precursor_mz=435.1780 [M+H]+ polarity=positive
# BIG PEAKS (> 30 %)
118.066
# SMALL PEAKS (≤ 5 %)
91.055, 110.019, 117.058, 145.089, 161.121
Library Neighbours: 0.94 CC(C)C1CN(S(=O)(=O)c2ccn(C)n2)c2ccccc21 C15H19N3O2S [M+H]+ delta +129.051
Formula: C22H30N2O3S2
Precursor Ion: C22H31N2O3S2+
Fragments: 118.066 C8H8N+; 91.055 C7H7+
Rdbe: 9
Smiles: c12ccccc1N(S(=O)(=O)c1ccc(CCNC(=O)C(C)(C)C)s1)CC2C(C)C
Instrument: Bruker timsTOF Pro 2
Collision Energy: 60 eV
Ccs: 209.6
